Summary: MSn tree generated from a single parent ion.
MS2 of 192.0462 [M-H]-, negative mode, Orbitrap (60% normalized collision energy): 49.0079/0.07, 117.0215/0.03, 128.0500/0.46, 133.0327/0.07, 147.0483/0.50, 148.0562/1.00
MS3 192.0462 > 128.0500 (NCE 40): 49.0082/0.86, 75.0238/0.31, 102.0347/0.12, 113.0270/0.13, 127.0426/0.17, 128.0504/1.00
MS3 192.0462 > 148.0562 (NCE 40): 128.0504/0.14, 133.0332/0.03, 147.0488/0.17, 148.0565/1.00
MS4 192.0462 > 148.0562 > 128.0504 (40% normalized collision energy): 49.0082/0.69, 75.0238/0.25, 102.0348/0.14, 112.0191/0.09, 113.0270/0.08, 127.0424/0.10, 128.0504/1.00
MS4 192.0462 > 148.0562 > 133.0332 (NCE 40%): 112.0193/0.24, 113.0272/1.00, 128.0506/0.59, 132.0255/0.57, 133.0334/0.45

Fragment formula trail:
C10H7FNO2- -(CHFO2)-> C9H6N-
C10H7FNO2- -(CO2)-> C9H7FN- -(FH)-> C9H6N-
C10H7FNO2- -(CO2)-> C9H7FN- -(CH3)-> C8H4FN-
Q: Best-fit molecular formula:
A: C10H8FNO2
Q: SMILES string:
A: Cc1cc(F)cc2[nH]c(C(=O)O)cc12
